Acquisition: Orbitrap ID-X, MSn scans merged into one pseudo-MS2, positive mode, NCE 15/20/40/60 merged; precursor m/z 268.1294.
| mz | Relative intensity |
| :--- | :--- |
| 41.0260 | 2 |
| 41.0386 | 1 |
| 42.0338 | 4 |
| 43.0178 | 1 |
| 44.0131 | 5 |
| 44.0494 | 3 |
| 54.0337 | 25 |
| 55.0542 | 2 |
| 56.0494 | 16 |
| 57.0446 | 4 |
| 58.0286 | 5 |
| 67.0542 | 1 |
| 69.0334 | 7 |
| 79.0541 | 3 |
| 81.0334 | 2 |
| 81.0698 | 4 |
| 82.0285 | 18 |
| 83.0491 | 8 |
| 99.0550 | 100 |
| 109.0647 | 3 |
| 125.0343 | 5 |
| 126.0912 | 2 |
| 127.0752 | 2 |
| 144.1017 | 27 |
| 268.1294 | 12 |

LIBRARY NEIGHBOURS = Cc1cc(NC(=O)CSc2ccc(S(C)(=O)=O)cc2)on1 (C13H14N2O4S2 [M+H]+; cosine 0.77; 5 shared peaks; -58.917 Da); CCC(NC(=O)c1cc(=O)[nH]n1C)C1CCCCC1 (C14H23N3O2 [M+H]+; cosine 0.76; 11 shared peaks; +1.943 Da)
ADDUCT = [M+H]+
FORMULA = C12H17N3O4
GROUPS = urea
SMILES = Cc1cc(NC(=O)NCC2CC3COCC3O2)on1
NAME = rac-1-{[(3aR,6aR)-hexahydrofuro[2,3-c]furan-2-yl]methyl}-3-(3-methyl-1,2-oxazol-5-yl)urea
